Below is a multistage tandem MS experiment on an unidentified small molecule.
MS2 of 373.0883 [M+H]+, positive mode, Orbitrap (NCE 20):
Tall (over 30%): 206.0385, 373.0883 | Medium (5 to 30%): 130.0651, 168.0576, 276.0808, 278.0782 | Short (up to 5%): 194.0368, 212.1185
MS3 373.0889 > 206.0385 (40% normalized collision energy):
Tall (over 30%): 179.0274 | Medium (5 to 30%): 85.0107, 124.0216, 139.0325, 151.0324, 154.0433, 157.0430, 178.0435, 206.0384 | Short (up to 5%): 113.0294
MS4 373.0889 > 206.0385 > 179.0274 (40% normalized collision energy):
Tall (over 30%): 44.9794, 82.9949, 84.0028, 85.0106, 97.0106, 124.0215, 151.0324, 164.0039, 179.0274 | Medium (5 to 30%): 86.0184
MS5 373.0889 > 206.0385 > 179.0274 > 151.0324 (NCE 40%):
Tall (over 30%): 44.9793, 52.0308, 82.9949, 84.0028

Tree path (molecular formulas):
C18H18ClN4OS+ -(C9H10ClN)-> C9H8N3OS+ -(CHN)-> C8H7N2OS+ -(CO)-> C7H7N2S+
Neutral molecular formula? C18H17ClN4OS
Structure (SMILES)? CCc1csc(-n2cc(C(=O)N3CCc4c(Cl)cccc4C3)cn2)n1
